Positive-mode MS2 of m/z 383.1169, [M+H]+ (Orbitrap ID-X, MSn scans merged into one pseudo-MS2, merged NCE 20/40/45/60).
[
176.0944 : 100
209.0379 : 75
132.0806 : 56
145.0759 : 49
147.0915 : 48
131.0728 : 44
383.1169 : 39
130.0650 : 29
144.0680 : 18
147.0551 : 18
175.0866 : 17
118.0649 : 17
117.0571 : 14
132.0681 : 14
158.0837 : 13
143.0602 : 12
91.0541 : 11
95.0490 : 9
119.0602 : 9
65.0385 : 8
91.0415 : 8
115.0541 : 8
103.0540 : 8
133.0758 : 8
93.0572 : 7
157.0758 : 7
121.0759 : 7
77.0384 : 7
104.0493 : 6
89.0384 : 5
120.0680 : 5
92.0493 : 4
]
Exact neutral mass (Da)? 382.1100
Give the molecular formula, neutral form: C19H18N4O3S
Fragment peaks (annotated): 209.0379 C9H9N2O2S+; 176.0944 C10H12N2O+; 147.0915 C9H11N2+; 145.0759 C9H9N2+; 132.0806 C9H10N+
In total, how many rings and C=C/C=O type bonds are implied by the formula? 13
Inferred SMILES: O=C1CCCc2cc(NS(=O)(=O)c3cnn(-c4ccccc4)c3)ccc2N1
